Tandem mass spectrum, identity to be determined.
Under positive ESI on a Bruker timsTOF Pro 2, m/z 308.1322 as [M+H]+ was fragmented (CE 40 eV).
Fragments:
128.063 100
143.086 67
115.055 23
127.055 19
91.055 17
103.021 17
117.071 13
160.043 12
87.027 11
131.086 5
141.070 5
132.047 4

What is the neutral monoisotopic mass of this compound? 307.1242
Ion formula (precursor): C16H22NO3S+
Top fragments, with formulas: 143.086 C11H11+; 128.063 C10H8+; 127.055 C10H7+; 115.055 C9H7+; 91.055 C7H7+
Q: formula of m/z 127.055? C10H7+
Product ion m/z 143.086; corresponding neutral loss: C5H11NO3S
Fingerprint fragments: 91.055 = benzyl/tropylium
What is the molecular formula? C16H21NO3S
From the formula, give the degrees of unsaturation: 7
Functional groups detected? amide; alcohol; thioether; benzene ring
Structure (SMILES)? O=C(NCC1CCOC1c1ccccc1)C1(O)CCSC1
